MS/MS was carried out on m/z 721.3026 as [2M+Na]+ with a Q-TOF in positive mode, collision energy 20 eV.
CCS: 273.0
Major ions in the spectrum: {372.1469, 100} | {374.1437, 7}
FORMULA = C16H23N5O2S
